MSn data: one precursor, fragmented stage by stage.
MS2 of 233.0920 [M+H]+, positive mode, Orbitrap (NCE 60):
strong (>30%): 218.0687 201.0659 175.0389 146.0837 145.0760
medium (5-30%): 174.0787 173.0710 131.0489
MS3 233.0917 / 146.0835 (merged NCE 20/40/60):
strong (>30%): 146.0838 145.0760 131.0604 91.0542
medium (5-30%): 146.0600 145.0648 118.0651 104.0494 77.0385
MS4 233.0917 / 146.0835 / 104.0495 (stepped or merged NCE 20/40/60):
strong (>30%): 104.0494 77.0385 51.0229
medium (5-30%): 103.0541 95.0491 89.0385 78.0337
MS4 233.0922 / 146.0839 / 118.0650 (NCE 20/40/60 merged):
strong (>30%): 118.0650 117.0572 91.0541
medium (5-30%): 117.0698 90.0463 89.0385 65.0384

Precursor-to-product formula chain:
C12H13N2O3+, minus C3H3O3 gives C9H10N2+, minus C2H4N gives C7H6N+
C12H13N2O3+, minus C3H3O3 gives C9H10N2+, minus CH2N gives C8H8N+
Elemental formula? C12H12N2O3. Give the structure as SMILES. O=C(O)c1ccc(OC)c(-c2ccn(C)n2)c1. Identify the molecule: 4-methoxy-3-(1-methyl-1H-pyrazol-3-yl)benzoic acid.
